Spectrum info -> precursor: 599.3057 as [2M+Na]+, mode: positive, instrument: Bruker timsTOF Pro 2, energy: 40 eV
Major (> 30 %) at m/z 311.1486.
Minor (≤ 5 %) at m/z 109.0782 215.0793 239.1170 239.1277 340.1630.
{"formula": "C15H20N4O2", "fragments": "311.1486 C15H20N4NaO2+", "groups": "carboxylic acid; tertiary amine; pyridine; imidazole", "name": "3-{[(1-ethyl-1H-imidazol-2-yl)methyl][(pyridin-3-yl)methyl]amino}propanoic acid", "smiles": "CCn1ccnc1CN(CCC(=O)O)Cc1cccnc1"}
